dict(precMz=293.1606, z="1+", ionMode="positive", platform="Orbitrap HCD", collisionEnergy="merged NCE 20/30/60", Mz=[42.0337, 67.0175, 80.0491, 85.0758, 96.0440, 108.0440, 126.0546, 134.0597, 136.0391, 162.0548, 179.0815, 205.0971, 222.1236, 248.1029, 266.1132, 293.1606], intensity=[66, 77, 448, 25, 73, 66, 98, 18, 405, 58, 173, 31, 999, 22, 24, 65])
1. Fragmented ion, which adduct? [M+H]+
2. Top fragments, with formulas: 222.1236 C11H16N3O2+; 179.0815 C9H11N2O2+; 136.0391 C7H6NO2+; 126.0546 C6H8NO2+; 80.0491 C5H6N+
3. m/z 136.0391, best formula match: C7H6NO2+
4. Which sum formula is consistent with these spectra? C14H20N4O3
5. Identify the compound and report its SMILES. CCNC(=O)N1CCN(C(=O)c2ccn(C)c(=O)c2)CC1
